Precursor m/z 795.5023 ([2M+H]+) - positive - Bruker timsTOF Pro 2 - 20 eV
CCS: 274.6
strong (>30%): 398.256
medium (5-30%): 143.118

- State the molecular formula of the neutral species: C22H31N5O2
- Ion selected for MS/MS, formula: C44H63N10O4+
- Propose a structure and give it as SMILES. N1(C2CN(C(=O)NC(c3nc4ccccc4[nH]3)C3CCCCC3)C2)CCC(O)C1
